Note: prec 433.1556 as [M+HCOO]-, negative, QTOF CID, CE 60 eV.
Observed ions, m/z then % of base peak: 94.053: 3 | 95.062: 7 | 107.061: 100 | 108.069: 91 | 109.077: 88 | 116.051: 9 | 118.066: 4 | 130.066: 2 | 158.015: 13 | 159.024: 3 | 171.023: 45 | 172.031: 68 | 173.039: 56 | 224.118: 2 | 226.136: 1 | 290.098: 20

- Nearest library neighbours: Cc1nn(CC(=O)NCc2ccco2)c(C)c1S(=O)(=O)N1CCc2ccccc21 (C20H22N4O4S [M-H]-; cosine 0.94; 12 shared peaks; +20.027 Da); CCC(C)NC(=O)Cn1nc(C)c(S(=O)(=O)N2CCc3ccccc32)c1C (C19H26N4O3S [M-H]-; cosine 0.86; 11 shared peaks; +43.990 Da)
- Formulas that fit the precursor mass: C14H27F3N4OS2 (-1.1 ppm), C19H24N4O3S (+1.3 ppm), C16H22F6N2O2 (-3.0 ppm); 112 CHNOPSFCl formulas within 10 ppm
- Neutral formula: C19H24N4O3S
- Exercise: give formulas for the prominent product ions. 173.039 C6H9N2O2S-; 172.031 C6H8N2O2S-; 109.077 C6H9N2-; 108.069 C6H8N2-; 107.061 C6H7N2-
- Compound: N-(cyclopropylmethyl)-2-[4-(2,3-dihydro-1H-indole-1-sulfonyl)-3,5-dimethyl-1H-pyrazol-1-yl]acetamide
- What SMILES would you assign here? Cc1nn(CC(=O)NCC2CC2)c(C)c1S(=O)(=O)N1CCc2ccccc21
